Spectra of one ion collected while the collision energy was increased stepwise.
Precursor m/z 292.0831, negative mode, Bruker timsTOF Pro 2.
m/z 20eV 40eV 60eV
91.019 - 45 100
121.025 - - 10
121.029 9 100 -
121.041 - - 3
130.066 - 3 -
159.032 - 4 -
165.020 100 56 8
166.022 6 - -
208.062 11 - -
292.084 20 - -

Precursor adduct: [M-H]-. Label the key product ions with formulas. 208.062 C10H10NO4-; 121.029 C7H5O2-; 91.019 C6H3O-. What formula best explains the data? C14H15NO6. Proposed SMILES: O=C(O)CC1CN(C(=O)c2ccc3c(c2)OCO3)CCO1.
